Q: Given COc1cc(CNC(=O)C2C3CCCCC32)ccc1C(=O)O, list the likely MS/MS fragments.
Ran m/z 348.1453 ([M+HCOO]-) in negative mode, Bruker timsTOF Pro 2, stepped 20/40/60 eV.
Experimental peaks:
Tall [30-100%] at m/z 258.1509	302.1383.
Medium [5-30%] at m/z 120.0468	148.0768.
Short [0-5%] at m/z 178.0857.
